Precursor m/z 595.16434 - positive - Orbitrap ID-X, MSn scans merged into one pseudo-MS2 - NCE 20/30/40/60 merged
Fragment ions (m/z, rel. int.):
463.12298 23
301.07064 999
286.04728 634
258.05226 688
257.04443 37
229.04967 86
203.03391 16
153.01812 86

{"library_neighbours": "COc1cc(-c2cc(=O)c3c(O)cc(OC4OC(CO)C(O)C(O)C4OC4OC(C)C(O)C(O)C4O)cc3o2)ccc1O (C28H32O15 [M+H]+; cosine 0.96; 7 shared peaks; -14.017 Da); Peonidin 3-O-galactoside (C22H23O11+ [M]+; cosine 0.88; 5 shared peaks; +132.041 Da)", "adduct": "[M+H]+", "formula": "C27H30O15", "diagnostic_ions": "153.01812 = flavonoid A-ring RDA ion (1,3A+)", "class": "Phenylpropanoids and polyketides > Flavonoids", "np_class": "Shikimates and Phenylpropanoids > Flavonoids > Flavones", "groups": "phenol; alcohol; methoxy; glycoside; benzene ring", "name": "3'-Methoxyapiin", "smiles": "OCC1(O)COC(OC2C(Oc3cc(O)c4c(=O)cc(-c5ccc(O)c(OC)c5)oc4c3)OC(CO)C(O)C2O)C1O"}
